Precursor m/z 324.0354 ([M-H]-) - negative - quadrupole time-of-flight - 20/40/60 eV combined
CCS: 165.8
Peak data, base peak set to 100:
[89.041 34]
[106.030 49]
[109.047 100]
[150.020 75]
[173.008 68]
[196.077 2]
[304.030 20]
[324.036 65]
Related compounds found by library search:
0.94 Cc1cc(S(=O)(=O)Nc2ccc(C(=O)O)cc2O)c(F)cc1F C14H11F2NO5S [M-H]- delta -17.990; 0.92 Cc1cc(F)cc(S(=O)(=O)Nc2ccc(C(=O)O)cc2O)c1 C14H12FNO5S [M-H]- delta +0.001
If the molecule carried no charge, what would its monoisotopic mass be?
325.0420
Proposed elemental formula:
C14H12FNO5S
What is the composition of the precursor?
C14H11FNO5S-
Peak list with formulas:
304.030 C14H10NO5S-; 173.008 C7H6FO2S-; 150.020 C7H4NO3-; 109.047 C7H6F-
Annotated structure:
c1(C(=O)O)ccc(NS(=O)(=O)c2c(C)cccc2F)c(O)c1
